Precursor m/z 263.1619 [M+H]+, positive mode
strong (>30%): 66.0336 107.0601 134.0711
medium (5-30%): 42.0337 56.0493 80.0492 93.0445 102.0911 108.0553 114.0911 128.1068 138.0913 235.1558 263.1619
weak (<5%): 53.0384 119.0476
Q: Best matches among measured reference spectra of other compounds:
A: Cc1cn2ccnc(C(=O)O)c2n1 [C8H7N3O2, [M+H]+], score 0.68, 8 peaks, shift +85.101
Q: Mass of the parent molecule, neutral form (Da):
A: 262.1542
Q: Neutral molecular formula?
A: C12H18N6O
Q: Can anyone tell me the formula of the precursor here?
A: C12H19N6O+
Q: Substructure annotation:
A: tertiary amine; morpholine; pyrazole
Q: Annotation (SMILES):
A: CC1COCCN1Cc1cn(-c2cnn(C)c2)nn1
Q: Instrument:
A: Orbitrap ID-X
Q: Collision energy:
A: stepped or merged NCE 20/30/60
